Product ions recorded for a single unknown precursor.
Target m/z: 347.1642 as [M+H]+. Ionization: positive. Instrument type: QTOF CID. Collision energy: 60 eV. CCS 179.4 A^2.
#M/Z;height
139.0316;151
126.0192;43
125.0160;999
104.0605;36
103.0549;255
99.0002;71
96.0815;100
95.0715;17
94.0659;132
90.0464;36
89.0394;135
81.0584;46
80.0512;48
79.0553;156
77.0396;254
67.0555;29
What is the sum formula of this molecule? C18H23ClN4O. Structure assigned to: N-[3-(3-chlorophenyl)-2,2-dimethylpropyl]-4,5,6,7-tetrahydro-1H-1,2,3-benzotriazole-5-carboxamide. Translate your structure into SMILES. CC(C)(CNC(=O)C1CCc2[nH]nnc2C1)Cc1cccc(Cl)c1.
